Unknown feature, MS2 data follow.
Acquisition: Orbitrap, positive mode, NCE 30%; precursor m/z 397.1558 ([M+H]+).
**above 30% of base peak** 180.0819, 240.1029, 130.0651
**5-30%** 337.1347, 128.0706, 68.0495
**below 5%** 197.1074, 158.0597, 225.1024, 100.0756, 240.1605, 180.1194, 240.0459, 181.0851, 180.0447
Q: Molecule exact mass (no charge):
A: 396.1485
Q: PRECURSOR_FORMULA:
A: C22H22FN2O4+
Q: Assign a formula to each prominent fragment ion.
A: 240.1029 C12H15FNO3+; 180.0819 C10H11FNO+; 130.0651 C9H8N+
Q: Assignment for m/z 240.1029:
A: C12H15FNO3+
Q: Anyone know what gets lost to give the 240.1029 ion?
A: C10H7NO
Q: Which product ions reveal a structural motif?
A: 130.0651 = indolylmethyl (quinolinium)
Q: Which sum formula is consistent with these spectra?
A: C22H21FN2O4
Q: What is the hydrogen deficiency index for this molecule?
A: 13
Q: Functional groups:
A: ester; amide; methoxy; benzene ring; indole; pyrrolidine; aryl fluoride
Q: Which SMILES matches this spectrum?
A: COC(=O)C1CC(Oc2ccccc2F)CN1C(=O)Cc1c[nH]c2ccccc12
